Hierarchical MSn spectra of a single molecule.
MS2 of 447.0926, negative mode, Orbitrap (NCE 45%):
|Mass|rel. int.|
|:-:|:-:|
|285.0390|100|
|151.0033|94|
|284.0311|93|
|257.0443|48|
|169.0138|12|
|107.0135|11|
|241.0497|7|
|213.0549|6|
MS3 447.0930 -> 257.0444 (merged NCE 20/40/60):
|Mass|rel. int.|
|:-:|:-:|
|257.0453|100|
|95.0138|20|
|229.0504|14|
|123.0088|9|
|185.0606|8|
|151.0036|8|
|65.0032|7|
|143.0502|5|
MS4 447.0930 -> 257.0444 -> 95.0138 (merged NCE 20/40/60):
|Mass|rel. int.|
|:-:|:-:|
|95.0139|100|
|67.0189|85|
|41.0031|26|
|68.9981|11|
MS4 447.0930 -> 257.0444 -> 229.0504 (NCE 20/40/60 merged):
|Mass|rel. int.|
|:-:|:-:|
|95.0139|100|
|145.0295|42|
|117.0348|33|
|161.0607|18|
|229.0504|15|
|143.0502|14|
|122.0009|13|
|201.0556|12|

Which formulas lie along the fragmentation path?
C21H19O11- -(C7H10O6)-> C14H9O5- -(C9H6O3)-> C5H3O2-
C21H19O11- -(C7H10O6)-> C14H9O5- -(CO)-> C13H9O4-
Q: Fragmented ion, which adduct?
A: [M-H]-
Q: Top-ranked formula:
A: C21H20O11
Q: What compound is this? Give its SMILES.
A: O=c1c(O)c(-c2ccc(O)cc2)oc2cc(OC3OC(CO)C(O)C(O)C3O)cc(O)c12
Q: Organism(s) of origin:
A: Sedum sarmentosum, Maclura pomifera and others
